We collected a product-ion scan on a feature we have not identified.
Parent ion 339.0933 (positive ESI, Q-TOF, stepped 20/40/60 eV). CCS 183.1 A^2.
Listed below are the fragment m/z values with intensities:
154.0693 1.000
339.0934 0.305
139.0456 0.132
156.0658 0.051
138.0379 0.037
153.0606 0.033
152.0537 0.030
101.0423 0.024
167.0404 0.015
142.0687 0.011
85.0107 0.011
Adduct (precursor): [M+H]+
Chemical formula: C16H19ClN2O2S
Give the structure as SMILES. CCc1nc(CCNC(=O)COc2ccc(Cl)cc2)sc1C
